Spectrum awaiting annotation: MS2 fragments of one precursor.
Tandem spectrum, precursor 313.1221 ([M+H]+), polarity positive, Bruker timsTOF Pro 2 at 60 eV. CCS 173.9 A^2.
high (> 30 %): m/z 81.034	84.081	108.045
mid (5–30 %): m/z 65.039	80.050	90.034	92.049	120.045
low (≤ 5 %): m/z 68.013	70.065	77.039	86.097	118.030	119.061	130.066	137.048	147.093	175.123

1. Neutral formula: C14H20N2O4S
2. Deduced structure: CCOC(=O)c1ccc(NS(=O)(=O)N2CCCCC2)cc1
